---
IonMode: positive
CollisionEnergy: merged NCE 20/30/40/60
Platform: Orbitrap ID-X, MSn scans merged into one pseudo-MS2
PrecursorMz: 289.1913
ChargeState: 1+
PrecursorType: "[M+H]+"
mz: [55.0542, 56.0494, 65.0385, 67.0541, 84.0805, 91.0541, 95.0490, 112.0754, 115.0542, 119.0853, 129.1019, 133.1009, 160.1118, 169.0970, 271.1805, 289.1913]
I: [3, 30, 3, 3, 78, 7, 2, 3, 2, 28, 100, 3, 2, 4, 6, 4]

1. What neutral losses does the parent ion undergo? H2O (water) to 271.1805
2. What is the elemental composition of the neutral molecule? C17H24N2O2
3. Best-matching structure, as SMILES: c1(CCC(=O)NC2CCCCNC2=O)ccc(C)cc1C
